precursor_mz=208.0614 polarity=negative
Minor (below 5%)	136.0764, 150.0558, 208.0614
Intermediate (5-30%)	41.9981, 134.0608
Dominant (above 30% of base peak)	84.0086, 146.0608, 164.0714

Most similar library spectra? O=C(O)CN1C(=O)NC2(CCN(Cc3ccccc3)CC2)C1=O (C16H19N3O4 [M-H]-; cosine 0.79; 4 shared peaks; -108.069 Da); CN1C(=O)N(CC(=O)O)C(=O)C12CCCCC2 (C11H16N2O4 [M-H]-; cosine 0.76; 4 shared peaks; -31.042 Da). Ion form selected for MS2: [M-H]-. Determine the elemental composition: C10H11NO4. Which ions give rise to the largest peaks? 164.0714 C9H10NO2-, 150.0558 C8H8NO2-, 146.0608 C9H8NO-, 136.0764 C8H10NO-, 134.0608 C8H8NO-, 84.0086 C3H2NO2-, 41.9981 CNO-. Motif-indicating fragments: 41.9981 = cyanate. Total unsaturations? 6. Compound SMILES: OC(=O)CN1C(=O)C2CC=CCC2C1=O. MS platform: Orbitrap ID-X. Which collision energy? NCE 30.
